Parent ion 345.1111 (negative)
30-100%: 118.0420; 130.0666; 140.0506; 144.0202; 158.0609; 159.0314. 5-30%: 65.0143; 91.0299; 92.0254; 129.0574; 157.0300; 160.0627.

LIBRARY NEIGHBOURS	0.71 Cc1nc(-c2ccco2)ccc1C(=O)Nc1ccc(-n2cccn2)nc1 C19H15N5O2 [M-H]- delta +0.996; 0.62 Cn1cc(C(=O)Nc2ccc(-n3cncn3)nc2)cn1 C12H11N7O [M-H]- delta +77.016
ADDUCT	[M-H]-
FORMULA	C18H14N6O2
PRECURSOR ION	C18H13N6O2-
FRAGMENTS	158.0609 C10H8NO-, 140.0506 C10H6N-, 130.0666 C9H8N-, 129.0574 C9H7N-, 91.0299 C5H3N2-
SMILES	Cc1nc(-c2ccco2)ccc1C(=O)Nc1ccc(-n2cncn2)nc1
INSTRUMENT	Bruker timsTOF Pro 2
COLLISION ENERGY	60 eV
CCS	186.4
